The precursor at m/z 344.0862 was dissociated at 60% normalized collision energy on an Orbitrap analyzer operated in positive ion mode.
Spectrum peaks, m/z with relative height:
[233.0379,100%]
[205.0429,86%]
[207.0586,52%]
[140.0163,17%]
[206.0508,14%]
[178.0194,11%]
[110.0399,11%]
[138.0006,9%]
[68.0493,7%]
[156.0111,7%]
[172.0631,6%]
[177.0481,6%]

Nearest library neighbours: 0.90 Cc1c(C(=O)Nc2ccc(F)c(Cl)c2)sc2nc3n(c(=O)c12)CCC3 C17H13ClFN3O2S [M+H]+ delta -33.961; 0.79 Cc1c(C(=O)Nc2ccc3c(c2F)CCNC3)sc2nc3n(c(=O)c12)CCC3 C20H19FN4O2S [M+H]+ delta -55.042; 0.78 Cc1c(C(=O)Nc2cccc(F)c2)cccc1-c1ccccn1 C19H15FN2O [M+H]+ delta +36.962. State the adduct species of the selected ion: [M+H]+. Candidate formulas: C17H14FN3O2S (-0.4 ppm), C15H8F3N7 (-1.2 ppm), C12H15ClFN7S (+2.0 ppm), C8H14F5N3O6 (-3.9 ppm); 46 CHNOPSFCl formulas within 5 ppm. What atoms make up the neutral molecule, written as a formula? C17H14FN3O2S. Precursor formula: C17H15FN3O2S+. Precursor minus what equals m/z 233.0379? C6H6FN. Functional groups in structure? amide; benzene ring; thiophene; pyrimidine; aryl fluoride. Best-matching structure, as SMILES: Cc1c(C(=O)Nc2ccc(F)cc2)sc2nc3n(c(=O)c12)CCC3.
